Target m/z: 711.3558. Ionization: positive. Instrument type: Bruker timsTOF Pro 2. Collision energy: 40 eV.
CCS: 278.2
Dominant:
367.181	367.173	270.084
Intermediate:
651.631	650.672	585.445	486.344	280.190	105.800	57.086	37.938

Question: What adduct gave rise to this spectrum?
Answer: [2M+Na]+
Question: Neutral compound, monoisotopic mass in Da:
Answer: 344.1848
Question: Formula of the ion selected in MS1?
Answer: C36H48N8NaO6+
Question: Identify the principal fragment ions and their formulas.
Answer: 367.173 C18H24N4NaO3+; 270.084 C12H13N3NaO3+
Question: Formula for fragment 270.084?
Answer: C12H13N3NaO3+
Question: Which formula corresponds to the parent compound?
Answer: C18H24N4O3
Question: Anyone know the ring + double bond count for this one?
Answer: 9
Question: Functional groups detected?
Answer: amide, pyrazole
Question: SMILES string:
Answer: Cn1nc(C(=O)NC2CC=CCC2)c(O)c1C(=O)NC1CC=CCC1
Question: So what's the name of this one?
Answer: N3,N5-bis(cyclohex-3-en-1-yl)-4-hydroxy-1-methyl-1H-pyrazole-3,5-dicarboxamide
